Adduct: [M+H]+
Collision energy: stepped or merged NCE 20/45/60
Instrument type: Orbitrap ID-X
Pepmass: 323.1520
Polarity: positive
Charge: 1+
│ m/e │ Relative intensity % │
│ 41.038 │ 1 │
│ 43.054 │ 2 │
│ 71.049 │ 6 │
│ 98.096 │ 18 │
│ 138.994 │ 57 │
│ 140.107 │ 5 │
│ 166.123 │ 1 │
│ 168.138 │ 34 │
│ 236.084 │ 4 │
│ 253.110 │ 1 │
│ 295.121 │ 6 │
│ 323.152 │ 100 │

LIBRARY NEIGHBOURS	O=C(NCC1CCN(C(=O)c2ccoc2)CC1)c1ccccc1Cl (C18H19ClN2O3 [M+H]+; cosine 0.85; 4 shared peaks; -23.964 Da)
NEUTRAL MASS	322.1448
CANDIDATE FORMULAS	C17H23ClN2O2 (-0.3 ppm), C14H26O6S (-0.9 ppm), C10H23ClN8S (-2.4 ppm), C12H23ClF4N2O (+3.8 ppm), C10H20ClFN8O (+4.5 ppm); 17 CHNOPSFCl formulas within 5 ppm
FORMULA	C17H23ClN2O2
FRAGMENTS	295.121 C15H20ClN2O2+; 168.138 C10H18NO+; 138.994 C7H4ClO+; 98.096 C6H12N+; 71.049 C4H7O+
GROUPS	amide, tertiary amine, benzene ring, piperidine, aryl chloride
SMILES	C1OCCC1N1CCC(CNC(=O)c2ccccc2Cl)CC1
